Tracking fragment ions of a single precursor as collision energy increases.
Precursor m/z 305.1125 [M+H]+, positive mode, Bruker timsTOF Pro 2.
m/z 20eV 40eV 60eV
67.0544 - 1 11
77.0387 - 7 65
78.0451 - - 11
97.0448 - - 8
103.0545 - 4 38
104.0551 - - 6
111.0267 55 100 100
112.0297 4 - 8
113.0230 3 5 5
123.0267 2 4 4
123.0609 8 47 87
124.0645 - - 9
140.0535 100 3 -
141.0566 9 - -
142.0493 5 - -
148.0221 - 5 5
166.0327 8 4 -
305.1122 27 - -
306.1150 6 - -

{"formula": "C16H17FN2OS", "smiles": "Cc1ccc(CNC(=O)N2CCc3sccc3C2)cc1F"}
